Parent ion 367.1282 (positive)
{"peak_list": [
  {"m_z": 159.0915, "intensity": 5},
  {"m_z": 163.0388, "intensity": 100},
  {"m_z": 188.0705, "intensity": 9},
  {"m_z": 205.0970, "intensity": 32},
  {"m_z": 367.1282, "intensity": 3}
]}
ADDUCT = [M+H]+
NEUTRAL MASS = 366.1216
FORMULA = C20H18N2O5
FRAGMENTS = 205.0970 C11H13N2O2+, 188.0705 C11H10NO2+, 163.0388 C9H7O3+
DIAGNOSTIC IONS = 163.0388 = caffeoyl acylium, 159.0915 = tryptophan immonium
CLASS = Carboxylic acids and derivatives
GROUPS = carboxylic acid; amide; phenol; benzene ring; indole
NAME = N-Caffeoyltryptophan
SMILES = O=C(C=Cc1ccc(O)c(O)c1)NC(Cc1c[nH]c2ccccc12)C(=O)O
INSTRUMENT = Orbitrap ID-X
COLLISION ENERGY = 15% (normalized)
